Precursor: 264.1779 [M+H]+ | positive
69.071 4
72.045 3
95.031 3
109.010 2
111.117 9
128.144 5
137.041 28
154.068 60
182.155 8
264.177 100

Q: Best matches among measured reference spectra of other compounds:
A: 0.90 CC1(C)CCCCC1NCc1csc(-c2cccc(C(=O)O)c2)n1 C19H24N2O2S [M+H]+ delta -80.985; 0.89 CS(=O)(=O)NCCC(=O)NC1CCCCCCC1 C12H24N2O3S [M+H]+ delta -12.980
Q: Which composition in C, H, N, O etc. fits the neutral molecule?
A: C13H23F2NO2
Q: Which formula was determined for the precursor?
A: C13H24F2NO2+
Q: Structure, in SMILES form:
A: CC1CCC(NC(=O)CCOCC(F)F)CC1C
Q: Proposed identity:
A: 3-(2,2-difluoroethoxy)-N-(3,4-dimethylcyclohexyl)propanamide
Q: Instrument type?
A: Bruker timsTOF Pro 2
Q: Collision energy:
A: 20 eV
